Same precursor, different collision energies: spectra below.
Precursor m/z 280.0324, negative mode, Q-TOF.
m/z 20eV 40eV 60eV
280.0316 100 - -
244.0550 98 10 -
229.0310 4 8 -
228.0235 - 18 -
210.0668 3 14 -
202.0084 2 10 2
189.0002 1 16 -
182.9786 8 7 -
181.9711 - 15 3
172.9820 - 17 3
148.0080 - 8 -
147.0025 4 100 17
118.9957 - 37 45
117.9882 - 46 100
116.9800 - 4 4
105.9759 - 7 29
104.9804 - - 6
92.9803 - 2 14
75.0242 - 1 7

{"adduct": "[M-H]-", "fragments": "244.0550 C12H10N3OS-, 228.0235 C11H6N3OS-, 202.0084 C9H4N3OS-, 189.0002 C8H3N3OS-, 181.9711 C7H3ClN2S-, 172.9820 C8HN2OS-, 147.0025 C7H3N2S-", "formula": "C12H12ClN3OS", "smiles": "c1cc(-c2n[nH]cc2C(=O)NC2CC2C)sc1Cl", "name": "3-(5-chlorothiophen-2-yl)-N-(2-methylcyclopropyl)-1H-pyrazole-4-carboxamide"}
